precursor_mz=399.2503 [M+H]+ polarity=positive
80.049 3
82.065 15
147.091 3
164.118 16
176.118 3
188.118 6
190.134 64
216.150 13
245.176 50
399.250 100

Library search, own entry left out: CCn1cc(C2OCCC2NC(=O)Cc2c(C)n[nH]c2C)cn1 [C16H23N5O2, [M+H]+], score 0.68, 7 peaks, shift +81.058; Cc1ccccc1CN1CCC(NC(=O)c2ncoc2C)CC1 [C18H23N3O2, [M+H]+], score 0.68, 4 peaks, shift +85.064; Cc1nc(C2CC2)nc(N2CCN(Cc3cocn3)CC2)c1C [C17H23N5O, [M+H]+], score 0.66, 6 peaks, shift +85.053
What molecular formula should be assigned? C21H30N6O2
Which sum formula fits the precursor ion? C21H31N6O2+
Groups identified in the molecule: tertiary amine, piperazine, pyrimidine
Annotated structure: Cc1nc(C2CC2)nc(N2CCN(Cc3nnc(C4CCOCC4)o3)CC2)c1C
Instrument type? Orbitrap ID-X
Energy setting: NCE 20/45/60 merged
